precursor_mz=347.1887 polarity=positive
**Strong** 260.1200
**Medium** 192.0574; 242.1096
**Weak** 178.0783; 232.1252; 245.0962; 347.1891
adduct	[M+H]+
formula	C18H23FN4O2
neutral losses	C4H9NO (morpholine) to 260.1200
name	4-fluoro-1-methyl-2-[(3S,4S)-3-methyl-4-(morpholine-4-carbonyl)pyrrolidin-1-yl]-1H-1,3-benzodiazole
smiles	CC1CN(c2nc3c(F)cccc3n2C)CC1C(=O)N1CCOCC1
instrument	Bruker timsTOF Pro 2
collision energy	40 eV
ccs	178.8
